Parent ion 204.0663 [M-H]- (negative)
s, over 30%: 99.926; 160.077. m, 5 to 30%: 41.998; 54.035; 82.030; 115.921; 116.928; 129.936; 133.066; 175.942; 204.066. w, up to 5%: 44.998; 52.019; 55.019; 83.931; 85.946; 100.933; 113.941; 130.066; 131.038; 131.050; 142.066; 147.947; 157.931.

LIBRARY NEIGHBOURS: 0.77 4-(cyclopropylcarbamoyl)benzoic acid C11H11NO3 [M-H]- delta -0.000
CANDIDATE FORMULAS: C9H13F2NS (-0.5 ppm), C11H11NO3 (-1.5 ppm), C6H11F4NO2 (+4.8 ppm); 5 CHNOPSFCl formulas within 5 ppm
FORMULA: C11H11NO3
FRAGMENTS: 160.077 C10H10NO-, 82.030 C4H4NO-, 54.035 C3H4N-
NEUTRAL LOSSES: CO2 (carbon dioxide) to 160.077
DIAGNOSTIC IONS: 41.998 = cyanate
SMILES: c1cc(C(=O)O)cc(C(=O)NC2CC2)c1
NAME: 3-(cyclopropylcarbamoyl)benzoic acid
INSTRUMENT: Orbitrap ID-X, MSn scans merged into one pseudo-MS2
COLLISION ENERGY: merged NCE 20/30/40/60
